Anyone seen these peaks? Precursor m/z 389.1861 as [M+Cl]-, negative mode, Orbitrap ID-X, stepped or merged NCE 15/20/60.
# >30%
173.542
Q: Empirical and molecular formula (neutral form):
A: C19H26N6O
